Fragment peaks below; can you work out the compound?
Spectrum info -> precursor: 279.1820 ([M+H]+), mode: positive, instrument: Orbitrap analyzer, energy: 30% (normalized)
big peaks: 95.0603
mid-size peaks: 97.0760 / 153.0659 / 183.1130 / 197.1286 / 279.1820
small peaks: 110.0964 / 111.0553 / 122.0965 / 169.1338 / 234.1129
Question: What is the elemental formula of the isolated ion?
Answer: C14H23N4O2+
Question: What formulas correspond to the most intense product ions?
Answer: 197.1286 C10H17N2O2+, 183.1130 C9H15N2O2+, 169.1338 C9H17N2O+, 153.0659 C7H9N2O2+, 111.0553 C5H7N2O+, 97.0760 C5H9N2+, 95.0603 C5H7N2+
Question: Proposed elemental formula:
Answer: C14H22N4O2
Question: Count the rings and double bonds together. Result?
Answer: 6
Question: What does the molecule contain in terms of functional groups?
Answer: amide, secondary amine, pyrrolidine, imidazole
Question: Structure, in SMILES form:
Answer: C(OCc1nccn1C)C(=O)NC12CCCC1NCC2
